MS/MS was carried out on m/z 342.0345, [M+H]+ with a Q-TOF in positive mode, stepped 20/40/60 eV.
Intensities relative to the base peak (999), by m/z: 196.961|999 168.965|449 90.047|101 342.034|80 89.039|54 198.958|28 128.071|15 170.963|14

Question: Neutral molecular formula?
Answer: C14H16BrNO4
Question: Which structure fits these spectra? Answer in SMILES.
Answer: Cc1ccc(Br)cc1C(=O)N1CCOC(CC(=O)O)C1
Question: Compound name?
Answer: 2-[4-(5-bromo-2-methylbenzoyl)morpholin-2-yl]acetic acid
